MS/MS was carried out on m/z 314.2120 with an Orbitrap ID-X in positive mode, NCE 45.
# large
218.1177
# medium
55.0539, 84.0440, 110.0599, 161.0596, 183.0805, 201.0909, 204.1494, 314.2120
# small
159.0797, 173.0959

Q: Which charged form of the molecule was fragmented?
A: [M+H]+
Q: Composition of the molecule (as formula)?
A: C20H27NO2
Q: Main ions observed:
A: 218.1177 C13H16NO2+; 201.0909 C13H13O2+; 183.0805 C13H11O+; 173.0959 C12H13O+; 161.0596 C10H9O2+; 110.0599 C6H8NO+; 84.0440 C4H6NO+; 55.0539 C4H7+
Q: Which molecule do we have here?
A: 3-(cycloheptylamino)-5-(4-methoxyphenyl)cyclohex-2-en-1-one
Q: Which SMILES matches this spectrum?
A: COc1ccc(C2CC(=O)C=C(NC3CCCCCC3)C2)cc1
